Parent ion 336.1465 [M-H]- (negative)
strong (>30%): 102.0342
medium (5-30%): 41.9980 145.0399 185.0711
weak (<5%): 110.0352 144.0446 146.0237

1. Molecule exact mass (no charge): 337.1539
2. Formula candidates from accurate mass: C18H19N5O2 (-0.3 ppm), C9H21FN9O2P (-0.6 ppm), C17H23NO6 (+3.7 ppm); 18 CHNOPSFCl formulas within 5 ppm
3. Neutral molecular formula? C18H19N5O2
4. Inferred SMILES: CCOc1nccnc1N1CCC(NC(=O)c2ccc(C#N)cc2)C1
5. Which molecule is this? 4-CYANO-N-[1-(3-ETHOXYPYRAZIN-2-YL)PYRROLIDIN-3-YL]BENZAMIDE
6. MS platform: Orbitrap ID-X
7. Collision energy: NCE 45
